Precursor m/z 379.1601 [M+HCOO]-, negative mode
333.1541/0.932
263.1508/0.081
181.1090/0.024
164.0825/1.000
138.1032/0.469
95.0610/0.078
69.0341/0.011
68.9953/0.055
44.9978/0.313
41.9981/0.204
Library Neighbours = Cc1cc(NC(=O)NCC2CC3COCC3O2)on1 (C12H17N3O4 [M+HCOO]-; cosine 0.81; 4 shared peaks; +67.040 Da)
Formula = C14H21F3N4O2
Groups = alcohol; urea; piperidine; pyrazole; trifluoromethyl
Smiles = OC1(C(F)(F)F)CCN(C(=O)NC(C)Cc2cc(C)[nH]n2)CC1
Instrument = Orbitrap ID-X
Collision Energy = stepped or merged NCE 15/20/60
